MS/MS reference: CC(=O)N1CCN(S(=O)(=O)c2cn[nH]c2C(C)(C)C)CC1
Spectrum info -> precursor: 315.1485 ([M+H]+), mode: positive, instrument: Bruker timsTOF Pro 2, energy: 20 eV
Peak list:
{125.1078, 0.207}; {129.1028, 0.022}; {149.0385, 0.129}; {187.0542, 0.144}; {273.1386, 1.000}; {275.1372, 0.069}; {315.1489, 0.469}
